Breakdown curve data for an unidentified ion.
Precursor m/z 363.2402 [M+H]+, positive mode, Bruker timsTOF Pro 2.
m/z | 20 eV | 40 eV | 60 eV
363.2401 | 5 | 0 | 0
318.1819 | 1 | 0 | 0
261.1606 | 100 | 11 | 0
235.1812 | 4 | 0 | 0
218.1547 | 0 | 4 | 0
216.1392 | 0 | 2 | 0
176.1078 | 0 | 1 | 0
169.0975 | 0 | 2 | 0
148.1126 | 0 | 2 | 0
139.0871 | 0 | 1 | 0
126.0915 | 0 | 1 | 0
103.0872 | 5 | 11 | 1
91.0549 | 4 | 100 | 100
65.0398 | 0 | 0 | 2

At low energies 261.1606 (C15H21N2O2+) dominates the spectrum; 91.0549 (C7H7+) does so at high energies.
- Annotated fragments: 261.1606 C15H21N2O2+, 103.0872 C4H11N2O+, 91.0549 C7H7+
- Based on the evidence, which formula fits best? C19H30N4O3
- Structure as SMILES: CCNC(=O)CNC(=O)NC(CC)C1CN(Cc2ccccc2)CCO1
